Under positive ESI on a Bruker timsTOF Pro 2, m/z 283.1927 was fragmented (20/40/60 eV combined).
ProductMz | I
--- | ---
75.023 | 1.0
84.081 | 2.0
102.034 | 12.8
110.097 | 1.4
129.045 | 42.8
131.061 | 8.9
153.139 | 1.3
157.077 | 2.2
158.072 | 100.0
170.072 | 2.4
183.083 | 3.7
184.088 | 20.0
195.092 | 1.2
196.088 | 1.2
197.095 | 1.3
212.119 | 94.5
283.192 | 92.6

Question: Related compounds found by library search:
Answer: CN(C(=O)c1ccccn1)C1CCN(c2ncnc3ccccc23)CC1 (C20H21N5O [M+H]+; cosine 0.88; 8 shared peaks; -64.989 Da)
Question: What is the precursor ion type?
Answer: [M+H]+
Question: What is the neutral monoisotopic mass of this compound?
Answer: 282.1844
Question: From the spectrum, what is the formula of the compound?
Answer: C17H22N4
Question: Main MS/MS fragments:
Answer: 212.119 C13H14N3+; 184.088 C11H10N3+; 158.072 C9H8N3+; 131.061 C8H7N2+; 129.045 C8H5N2+
Question: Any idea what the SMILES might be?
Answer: c1ccc2nc(N3CCC(N4CCCC4)CC3)cnc2c1
